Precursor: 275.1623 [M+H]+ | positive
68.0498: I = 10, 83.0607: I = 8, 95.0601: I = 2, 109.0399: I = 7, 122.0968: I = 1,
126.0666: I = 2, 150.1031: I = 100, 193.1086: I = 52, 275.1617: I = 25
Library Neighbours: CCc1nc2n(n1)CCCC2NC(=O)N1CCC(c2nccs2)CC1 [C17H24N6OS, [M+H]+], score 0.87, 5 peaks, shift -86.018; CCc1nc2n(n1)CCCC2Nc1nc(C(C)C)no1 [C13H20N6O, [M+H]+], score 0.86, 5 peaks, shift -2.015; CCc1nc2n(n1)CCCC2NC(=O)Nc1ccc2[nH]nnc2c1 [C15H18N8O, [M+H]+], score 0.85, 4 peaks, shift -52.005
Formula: C13H18N6O
Fragments: 150.1031 C8H12N3+, 83.0607 C4H7N2+, 68.0498 C4H6N+
Smiles: CCc1nc2n(n1)CCCC2Nc1nc(C2CC2)no1
Instrument: Bruker timsTOF Pro 2
Collision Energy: 20/40/60 eV combined
Ccs: 163.7
